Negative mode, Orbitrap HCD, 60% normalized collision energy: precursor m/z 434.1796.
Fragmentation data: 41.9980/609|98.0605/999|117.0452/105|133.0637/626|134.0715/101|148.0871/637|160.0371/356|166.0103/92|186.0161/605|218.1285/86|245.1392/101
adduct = [M-H]-
formula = C21H24F3N5O2
groups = amide, urea, benzene ring, imidazole, trifluoromethyl
smiles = Cn1c(CNC(=O)C2CCC2)nc2c1CN(C(=O)Nc1ccc(C(F)(F)F)cc1)CC2
